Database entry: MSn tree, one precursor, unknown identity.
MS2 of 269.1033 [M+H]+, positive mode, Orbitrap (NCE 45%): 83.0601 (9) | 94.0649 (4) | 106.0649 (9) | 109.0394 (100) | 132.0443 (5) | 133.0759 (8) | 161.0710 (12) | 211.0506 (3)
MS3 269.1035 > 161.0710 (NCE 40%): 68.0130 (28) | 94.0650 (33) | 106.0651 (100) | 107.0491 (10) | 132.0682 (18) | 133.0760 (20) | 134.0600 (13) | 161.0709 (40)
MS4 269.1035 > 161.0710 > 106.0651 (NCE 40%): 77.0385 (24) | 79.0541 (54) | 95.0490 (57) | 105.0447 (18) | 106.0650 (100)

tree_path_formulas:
C14H13N4O2+ -(C5H4N2O)-> C9H9N2O+ -(C2HNO)-> C7H8N+
1. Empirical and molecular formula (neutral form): C14H12N4O2
2. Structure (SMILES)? Cc1[nH]ncc1C(=O)Nc1cccc(-c2cnco2)c1
